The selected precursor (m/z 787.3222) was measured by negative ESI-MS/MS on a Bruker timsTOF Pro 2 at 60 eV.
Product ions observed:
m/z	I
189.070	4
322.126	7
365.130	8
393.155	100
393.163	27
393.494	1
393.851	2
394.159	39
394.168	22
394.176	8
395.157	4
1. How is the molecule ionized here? [2M-H]-
2. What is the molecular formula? C21H22N4O4
3. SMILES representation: CCn1c(=O)[nH]c2cc(C(=O)Nc3ccc(C(=O)N(C)C)c(C)c3)ccc2c1=O
